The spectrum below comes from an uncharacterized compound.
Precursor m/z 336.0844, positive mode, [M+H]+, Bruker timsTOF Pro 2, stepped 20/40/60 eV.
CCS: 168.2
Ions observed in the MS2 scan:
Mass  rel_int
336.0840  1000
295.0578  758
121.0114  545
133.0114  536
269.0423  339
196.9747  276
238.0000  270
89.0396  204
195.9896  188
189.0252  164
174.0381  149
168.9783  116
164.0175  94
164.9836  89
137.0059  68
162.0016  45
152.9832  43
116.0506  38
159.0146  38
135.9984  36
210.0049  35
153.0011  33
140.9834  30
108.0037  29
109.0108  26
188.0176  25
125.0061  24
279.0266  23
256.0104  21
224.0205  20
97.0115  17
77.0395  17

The [M+H]+ assignment implies a neutral mass of 336.0844 - 1.0073 = 335.0771 Da.
Formula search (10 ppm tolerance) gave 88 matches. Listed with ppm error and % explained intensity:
C12H18FN3O3S2 -0.7 ppm, 85%
C10H12F3N7OS -1.5 ppm, 89%
C11H14FN3O8 +1.9 ppm, 86%
C15H17N3O2S2 +2.7 ppm, 100%
The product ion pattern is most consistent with C15H17N3O2S2 (mass error +2.7 ppm, RDBE 9).
Peak-by-peak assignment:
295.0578 C13H15N2O2S2+, loss of acetonitrile (C2H3N)
269.0423 C11H13N2O2S2+, loss of C4H5N
238.0000 C10H8NO2S2+, loss of C5H10N2
210.0049 C9H8NOS2+, loss of C6H10N2O
195.9896 C8H6NOS2+, loss of C7H12N2O
174.0381 C10H8NS+, loss of C5H10N2O2S
159.0146 C9H5NS+, loss of C6H13N2O2S
Final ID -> Cc1nc(S(=O)(=O)N(C)C(C)CC#N)c(-c2ccccc2)s1 | C15H17N3O2S2
